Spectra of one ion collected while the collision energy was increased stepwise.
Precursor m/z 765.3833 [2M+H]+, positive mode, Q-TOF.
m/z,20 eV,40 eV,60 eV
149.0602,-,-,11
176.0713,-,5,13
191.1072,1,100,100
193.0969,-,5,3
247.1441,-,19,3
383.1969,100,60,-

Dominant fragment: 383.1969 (C22H27N2O4+) at low energy, 191.1072 (C12H15O2+) at high energy.
FORMULA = C22H26N2O4
SMILES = CC(C)C(NC(=O)N1CCc2ccc(O)cc2C1)c1ccc2c(c1)OCCO2
